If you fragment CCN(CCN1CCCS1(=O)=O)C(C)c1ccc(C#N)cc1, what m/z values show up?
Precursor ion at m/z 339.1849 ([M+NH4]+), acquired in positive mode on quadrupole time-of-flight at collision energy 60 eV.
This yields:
strong (>30%): 123.0923 128.0500 130.0655 144.0813 145.0766 160.0766 172.0639 173.0719
